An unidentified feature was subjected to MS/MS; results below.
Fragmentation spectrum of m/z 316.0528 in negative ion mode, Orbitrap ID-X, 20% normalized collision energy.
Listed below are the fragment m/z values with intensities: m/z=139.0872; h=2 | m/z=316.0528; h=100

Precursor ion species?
[M-H]-
From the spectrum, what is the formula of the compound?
C12H16ClN3O3S
Canonical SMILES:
CCC(=O)N1CCC(NS(=O)(=O)c2cncc(Cl)c2)C1
Molecule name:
5-chloro-N-(1-propanoylpyrrolidin-3-yl)pyridine-3-sulfonamide
